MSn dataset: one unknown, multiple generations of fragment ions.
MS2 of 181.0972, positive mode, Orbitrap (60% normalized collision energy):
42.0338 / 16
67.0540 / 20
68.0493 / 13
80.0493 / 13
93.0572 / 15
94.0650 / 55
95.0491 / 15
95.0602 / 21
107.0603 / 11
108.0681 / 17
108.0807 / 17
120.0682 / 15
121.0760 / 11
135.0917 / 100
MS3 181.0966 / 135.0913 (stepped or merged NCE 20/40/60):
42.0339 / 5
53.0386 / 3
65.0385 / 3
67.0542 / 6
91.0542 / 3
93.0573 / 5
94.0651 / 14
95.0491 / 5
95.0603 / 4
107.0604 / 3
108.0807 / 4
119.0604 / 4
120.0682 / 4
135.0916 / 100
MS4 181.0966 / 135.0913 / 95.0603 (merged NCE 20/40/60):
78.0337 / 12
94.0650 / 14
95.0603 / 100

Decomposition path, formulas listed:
C9H13N2O2+, minus CH2O2 gives C8H11N2+, minus C3H4 gives C5H7N2+
Q: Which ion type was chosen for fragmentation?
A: [M+H]+
Q: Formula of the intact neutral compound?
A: C9H12N2O2
Q: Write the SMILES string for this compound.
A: Cn1cc2c(n1)CCCC2C(=O)O
